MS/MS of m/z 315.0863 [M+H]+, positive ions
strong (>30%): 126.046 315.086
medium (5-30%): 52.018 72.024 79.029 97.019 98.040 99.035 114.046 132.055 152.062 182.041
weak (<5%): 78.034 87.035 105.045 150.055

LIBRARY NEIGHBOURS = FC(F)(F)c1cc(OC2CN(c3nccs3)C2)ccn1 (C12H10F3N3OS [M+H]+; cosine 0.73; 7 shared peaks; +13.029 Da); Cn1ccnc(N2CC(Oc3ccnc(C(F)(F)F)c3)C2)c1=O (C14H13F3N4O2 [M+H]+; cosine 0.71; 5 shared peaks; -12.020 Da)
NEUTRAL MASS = 314.0791
FORMULA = C13H10F4N4O
SMILES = Fc1cncnc1N1CC(Oc2ccnc(C(F)(F)F)c2)C1
INSTRUMENT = Orbitrap ID-X, MSn scans merged into one pseudo-MS2
COLLISION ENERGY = stepped or merged NCE 20/40/45/60
